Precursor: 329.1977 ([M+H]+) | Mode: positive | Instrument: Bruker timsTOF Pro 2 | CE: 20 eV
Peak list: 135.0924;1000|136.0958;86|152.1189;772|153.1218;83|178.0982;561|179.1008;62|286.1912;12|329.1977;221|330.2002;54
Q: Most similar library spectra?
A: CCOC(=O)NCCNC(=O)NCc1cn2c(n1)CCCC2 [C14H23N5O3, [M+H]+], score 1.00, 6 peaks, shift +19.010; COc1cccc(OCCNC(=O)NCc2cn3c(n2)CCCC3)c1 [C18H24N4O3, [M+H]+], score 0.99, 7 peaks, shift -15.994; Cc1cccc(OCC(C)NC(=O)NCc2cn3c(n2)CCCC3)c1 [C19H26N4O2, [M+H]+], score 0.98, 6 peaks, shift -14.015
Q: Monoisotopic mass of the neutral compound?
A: 328.1899
Q: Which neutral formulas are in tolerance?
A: C9H26FN8O2P (+1.2 ppm), C18H24N4O2 (+1.5 ppm), C11H29FN6S2 (+7.6 ppm); 30 CHNOPSFCl formulas within 10 ppm
Q: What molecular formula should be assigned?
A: C18H24N4O2
Q: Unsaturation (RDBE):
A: 9
Q: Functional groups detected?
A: urea; benzene ring; imidazole
Q: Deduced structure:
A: C(C)Oc1ccccc1CNC(=O)NCc1cn2c(n1)CCCC2
